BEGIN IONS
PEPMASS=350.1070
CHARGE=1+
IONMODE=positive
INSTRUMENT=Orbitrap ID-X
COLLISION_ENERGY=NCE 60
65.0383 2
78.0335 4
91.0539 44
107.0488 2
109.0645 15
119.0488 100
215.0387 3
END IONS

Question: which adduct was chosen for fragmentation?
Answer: [M+H]+
Question: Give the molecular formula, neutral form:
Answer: C18H15N5OS
Question: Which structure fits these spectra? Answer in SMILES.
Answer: c12ccc(-c3ccsc3)nn1c(CNC(=O)c1ccccc1C)nn2
